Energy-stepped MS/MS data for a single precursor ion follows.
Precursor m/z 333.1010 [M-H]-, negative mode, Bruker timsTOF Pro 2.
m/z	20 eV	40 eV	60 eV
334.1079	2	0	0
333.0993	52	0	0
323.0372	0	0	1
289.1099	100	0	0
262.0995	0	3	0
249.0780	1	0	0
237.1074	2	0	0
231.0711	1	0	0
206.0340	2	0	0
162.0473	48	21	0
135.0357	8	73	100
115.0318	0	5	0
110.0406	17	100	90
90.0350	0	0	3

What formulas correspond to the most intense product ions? 289.1099 C14H14FN4O2-; 162.0473 C8H5FN3-
Which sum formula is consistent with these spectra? C15H15FN4O4
Q: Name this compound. 2-{4-[2-(4-fluorophenyl)-2H-1,2,3-triazole-4-carbonyl]morpholin-3-yl}acetic acid
Report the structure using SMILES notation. O=C(O)CC1COCCN1C(=O)c1cnn(-c2ccc(F)cc2)n1
